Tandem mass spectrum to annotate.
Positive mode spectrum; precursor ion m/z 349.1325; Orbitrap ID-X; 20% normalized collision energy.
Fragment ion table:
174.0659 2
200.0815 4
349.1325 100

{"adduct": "[M+H]+", "neutral_mass": "348.1256", "formula": "C16H20N4O3S", "groups": "sulfonamide; pyridine; pyrimidine", "smiles": "CN(CC1CN(c2cc(=O)n3ccccc3n2)C1)S(=O)(=O)C1CC1", "name": "N-methyl-N-[(1-{4-oxo-4H-pyrido[1,2-a]pyrimidin-2-yl}azetidin-3-yl)methyl]cyclopropanesulfonamide"}
